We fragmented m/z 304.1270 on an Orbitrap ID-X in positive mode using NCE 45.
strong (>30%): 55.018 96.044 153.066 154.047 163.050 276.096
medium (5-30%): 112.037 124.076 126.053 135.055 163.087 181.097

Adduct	[M+H]+
Candidate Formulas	C13H16F3N3O2 (+0.9 ppm), C10H18ClN7O2 (-4.4 ppm), C16H15F2N3O (+4.6 ppm); 17 CHNOPSFCl formulas within 5 ppm
Formula	C13H16F3N3O2
Smiles	CN(CC(F)(F)F)C(=O)Cn1cnc(C2CCC2)cc1=O
